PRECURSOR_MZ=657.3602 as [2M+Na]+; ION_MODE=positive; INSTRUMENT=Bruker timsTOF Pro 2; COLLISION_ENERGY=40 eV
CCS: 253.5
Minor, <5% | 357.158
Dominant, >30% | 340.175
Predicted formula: C16H23N5O2.
